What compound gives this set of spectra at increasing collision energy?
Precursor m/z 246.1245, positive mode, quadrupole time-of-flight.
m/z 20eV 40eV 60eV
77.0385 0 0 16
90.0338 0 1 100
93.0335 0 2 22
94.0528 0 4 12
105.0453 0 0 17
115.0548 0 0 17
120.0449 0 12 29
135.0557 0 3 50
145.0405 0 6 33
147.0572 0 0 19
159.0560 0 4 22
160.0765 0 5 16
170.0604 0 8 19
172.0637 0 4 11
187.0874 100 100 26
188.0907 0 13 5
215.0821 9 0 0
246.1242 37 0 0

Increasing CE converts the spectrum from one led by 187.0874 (C11H11N2O+) to one led by 90.0338 (C6H4N+).
Question: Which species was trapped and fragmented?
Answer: [M+H]+
Question: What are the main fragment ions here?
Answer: 187.0874 C11H11N2O+; 172.0637 C10H8N2O+; 170.0604 C11H8NO+; 160.0765 C10H10NO+; 159.0560 C9H7N2O+; 147.0572 C8H7N2O+; 145.0405 C8H5N2O+; 135.0557 C7H7N2O+
Question: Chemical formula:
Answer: C13H15N3O2
Question: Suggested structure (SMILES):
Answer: CNC(=O)C1CCCN1c1nc2ccccc2o1
